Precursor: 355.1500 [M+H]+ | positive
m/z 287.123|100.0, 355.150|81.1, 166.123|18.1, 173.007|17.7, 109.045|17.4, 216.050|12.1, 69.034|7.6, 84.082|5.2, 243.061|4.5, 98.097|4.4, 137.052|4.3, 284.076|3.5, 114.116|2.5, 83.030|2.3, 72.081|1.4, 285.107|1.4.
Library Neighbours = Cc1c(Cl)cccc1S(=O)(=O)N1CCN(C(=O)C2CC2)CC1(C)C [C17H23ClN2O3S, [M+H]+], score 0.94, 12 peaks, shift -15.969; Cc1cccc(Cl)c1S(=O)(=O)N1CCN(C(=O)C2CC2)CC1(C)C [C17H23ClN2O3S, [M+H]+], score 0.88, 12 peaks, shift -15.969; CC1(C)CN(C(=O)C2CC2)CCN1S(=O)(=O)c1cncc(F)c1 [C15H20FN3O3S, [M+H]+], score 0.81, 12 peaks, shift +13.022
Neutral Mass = 354.1413
Candidate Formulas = C17H21ClF2N4 (+1.3 ppm), C17H23FN2O3S (+3.9 ppm), C19H21F3O3 (-4.4 ppm), C15H27ClO7 (-5.1 ppm); 74 CHNOPSFCl formulas within 10 ppm
Formula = C17H23FN2O3S
Smiles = Cc1cccc(F)c1S(=O)(=O)N1CCN(C(=O)C2CC2)CC1(C)C
Instrument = Bruker timsTOF Pro 2
Collision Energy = 20/40/60 eV combined
Ccs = 178.5
